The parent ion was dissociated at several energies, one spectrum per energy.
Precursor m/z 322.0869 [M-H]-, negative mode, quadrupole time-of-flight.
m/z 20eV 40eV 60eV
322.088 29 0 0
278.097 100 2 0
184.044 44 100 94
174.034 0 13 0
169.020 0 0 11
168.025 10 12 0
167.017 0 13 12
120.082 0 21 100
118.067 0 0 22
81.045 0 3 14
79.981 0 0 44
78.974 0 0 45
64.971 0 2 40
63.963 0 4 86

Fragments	278.097 C13H16N3O2S-, 184.044 C8H10NO2S-, 174.034 C5H8N3O2S-, 169.020 C7H7NO2S-, 167.017 C8H7O2S-, 81.045 C4H5N2-, 79.981 H2NO2S-, 78.974 HNO2S-
Formula	C14H17N3O4S
Smiles	CCc1ccc(S(=O)(=O)NCc2cnn(C)c2)cc1C(=O)O
